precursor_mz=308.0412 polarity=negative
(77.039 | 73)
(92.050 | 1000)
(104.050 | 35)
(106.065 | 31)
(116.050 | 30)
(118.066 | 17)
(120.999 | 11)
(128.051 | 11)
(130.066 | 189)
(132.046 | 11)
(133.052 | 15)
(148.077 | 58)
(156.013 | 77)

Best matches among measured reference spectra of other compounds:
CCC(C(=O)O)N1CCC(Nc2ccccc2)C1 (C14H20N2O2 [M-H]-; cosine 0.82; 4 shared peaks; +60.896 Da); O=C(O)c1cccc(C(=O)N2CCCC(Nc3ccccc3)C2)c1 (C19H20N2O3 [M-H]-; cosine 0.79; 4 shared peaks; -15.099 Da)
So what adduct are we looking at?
[M-H]-
What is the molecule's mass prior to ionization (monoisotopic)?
309.0482
Candidate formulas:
C11H13F2NO5S (+0.7 ppm), C10H11N7OS2 (+5.9 ppm), C11H8FN5O5 (-8.0 ppm); 59 CHNOPSFCl formulas within 10 ppm
What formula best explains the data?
C11H13F2NO5S
Proposed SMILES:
CC(O)(CNc1ccccc1S(=O)(=O)C(F)F)C(=O)O
Putative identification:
3-[(2-difluoromethanesulfonylphenyl)amino]-2-hydroxy-2-methylpropanoic acid
Instrument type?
Bruker timsTOF Pro 2
Which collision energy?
60 eV
Collision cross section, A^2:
167.7
